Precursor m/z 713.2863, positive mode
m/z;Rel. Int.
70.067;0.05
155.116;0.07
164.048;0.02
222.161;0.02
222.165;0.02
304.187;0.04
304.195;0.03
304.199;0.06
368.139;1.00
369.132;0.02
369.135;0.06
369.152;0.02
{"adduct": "[2M+Na]+", "formula": "C18H20FN3O3", "precursor_ion": "C36H40F2N6NaO6+", "smiles": "COCC1CC(OC)CN1C(=O)c1ccc(-c2cncnc2)cc1F", "instrument": "Bruker timsTOF Pro 2", "collision_energy": "60 eV", "ccs": "273.2"}
